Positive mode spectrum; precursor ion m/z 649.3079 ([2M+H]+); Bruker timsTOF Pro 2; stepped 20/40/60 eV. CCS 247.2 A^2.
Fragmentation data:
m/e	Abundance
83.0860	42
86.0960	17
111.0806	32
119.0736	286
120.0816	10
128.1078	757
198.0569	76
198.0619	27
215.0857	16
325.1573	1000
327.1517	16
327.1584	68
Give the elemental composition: C16H24N2O3S
Structure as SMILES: CC(NC(=O)CC(C)C1CC1)c1ccccc1NS(C)(=O)=O
